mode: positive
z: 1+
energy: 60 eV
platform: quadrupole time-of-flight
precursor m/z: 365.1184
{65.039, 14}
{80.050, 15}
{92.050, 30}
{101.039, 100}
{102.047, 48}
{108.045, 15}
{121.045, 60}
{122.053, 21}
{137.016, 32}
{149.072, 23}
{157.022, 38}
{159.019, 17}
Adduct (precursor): [M+H]+. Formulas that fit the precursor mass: C17H18ClFN4O2 (+2.4 ppm), C12H23F2O8P (+3.5 ppm), C10H12F4N10O (-5.6 ppm), C14H19ClF6N2 (-8.2 ppm); 124 CHNOPSFCl formulas within 10 ppm. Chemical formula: C17H18ClFN4O2. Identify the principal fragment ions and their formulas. 157.022 C8H7ClF+; 121.045 C8H6F+; 101.039 C8H5+. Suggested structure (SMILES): n1cn(C)c(=O)c2c1CN(C(=O)NC(C)c1ccc(F)cc1Cl)CC2.
